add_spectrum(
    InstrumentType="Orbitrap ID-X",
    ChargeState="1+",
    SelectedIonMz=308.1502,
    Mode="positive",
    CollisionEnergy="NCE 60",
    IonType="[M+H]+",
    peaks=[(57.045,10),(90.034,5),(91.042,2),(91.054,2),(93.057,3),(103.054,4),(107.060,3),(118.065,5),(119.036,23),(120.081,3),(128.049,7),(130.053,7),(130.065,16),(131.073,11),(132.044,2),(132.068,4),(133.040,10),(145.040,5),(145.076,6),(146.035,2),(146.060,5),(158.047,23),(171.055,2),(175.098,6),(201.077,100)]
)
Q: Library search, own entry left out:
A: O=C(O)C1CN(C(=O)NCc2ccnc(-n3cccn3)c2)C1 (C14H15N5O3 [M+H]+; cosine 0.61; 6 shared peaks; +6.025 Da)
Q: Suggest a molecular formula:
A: C17H17N5O
Q: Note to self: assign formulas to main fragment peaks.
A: 201.077 C10H9N4O+, 133.040 C7H5N2O+, 119.036 C7H5NO+
Q: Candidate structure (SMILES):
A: N(C(=O)Nc1ccc(-n2cc(C)nn2)cc1)c1ccccc1C
Q: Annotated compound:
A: DDX3-IN-1
